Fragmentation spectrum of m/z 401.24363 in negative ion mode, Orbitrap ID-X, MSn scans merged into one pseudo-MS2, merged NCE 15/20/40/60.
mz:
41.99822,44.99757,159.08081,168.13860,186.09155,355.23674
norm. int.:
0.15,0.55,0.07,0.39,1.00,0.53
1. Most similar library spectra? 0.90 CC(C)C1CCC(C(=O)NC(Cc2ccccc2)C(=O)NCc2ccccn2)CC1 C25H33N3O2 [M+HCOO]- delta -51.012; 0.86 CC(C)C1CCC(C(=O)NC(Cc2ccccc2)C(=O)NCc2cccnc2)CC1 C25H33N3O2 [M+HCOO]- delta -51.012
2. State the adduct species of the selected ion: [M+HCOO]-
3. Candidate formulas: C19H36ClF3 (-0.9 ppm), C15H29FN8O (+1.7 ppm), C22H32N2O2 (-2.7 ppm), C14H34ClFN6O (-3.5 ppm), C15H32N8S (-4.6 ppm); 11 CHNOPSFCl formulas within 5 ppm
4. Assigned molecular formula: C22H32N2O2
5. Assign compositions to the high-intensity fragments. 355.23674 C22H31N2O2-, 186.09155 C12H12NO-, 168.13860 C10H18NO-
6. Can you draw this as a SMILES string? CC(C)C1CCC(C(=O)NC(Cc2ccccc2)C(=O)NC2CC2)CC1
